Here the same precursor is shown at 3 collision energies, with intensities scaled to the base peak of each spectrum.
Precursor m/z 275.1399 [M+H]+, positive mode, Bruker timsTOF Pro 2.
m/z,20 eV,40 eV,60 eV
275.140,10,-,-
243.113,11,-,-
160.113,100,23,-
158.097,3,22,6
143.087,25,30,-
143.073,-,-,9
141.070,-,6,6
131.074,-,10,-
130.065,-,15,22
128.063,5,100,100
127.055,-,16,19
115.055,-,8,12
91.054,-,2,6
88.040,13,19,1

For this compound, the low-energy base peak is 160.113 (C11H14N+) and the high-energy base peak is 128.063 (C10H8+).
1. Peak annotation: 243.113 C14H15N2O2+; 160.113 C11H14N+; 158.097 C11H12N+; 143.087 C11H11+; 131.074 C9H9N+; 130.065 C9H8N+; 128.063 C10H8+; 127.055 C10H7+
2. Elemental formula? C15H18N2O3
3. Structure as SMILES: COC(=O)NCC(=O)N1Cc2ccccc2C2(CC2)C1
